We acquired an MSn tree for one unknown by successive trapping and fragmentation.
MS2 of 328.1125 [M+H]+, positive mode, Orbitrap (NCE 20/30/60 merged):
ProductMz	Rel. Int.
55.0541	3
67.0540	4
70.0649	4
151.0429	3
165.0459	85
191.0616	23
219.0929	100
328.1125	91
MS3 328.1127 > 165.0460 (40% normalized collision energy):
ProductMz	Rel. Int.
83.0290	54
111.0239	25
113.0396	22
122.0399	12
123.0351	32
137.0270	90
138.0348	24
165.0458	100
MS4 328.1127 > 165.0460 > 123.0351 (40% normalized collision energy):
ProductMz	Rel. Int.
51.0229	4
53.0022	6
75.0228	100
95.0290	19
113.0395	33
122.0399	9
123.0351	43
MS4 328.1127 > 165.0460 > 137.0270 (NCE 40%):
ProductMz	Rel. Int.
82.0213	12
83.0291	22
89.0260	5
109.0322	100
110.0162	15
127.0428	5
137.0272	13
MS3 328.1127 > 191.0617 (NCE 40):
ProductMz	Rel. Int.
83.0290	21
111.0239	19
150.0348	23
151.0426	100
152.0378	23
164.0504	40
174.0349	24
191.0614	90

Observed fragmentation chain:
C14H19FN3O3S+ -(C6H13NO2S)-> C8H6FN2O+ -(C2H2O)-> C6H4FN2+
C14H19FN3O3S+ -(C6H13NO2S)-> C8H6FN2O+ -(CH2N)-> C7H4FNO+
C14H19FN3O3S+ -(C4H11NO2S)-> C10H8FN2O+
Formula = C14H18FN3O3S
Smiles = C1CC(N(C)S(C)(=O)=O)CCN1c1nc2ccc(F)cc2o1
